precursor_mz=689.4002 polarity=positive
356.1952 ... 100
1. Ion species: [2M+Na]+
2. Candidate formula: C18H27N3O3
3. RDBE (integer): 7
4. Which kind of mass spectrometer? Bruker timsTOF Pro 2
5. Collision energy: 40 eV
6. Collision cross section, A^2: 260.6
